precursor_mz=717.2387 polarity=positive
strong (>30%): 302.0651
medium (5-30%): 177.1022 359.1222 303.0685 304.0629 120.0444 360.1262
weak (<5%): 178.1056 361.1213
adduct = [2M+H]+
formula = C19H19FN2O2S
smiles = O=C(CCSc1ccccc1F)Nc1cccc(C(=O)NC2CC2)c1
instrument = Bruker timsTOF Pro 2
collision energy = 40 eV
ccs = 257.9
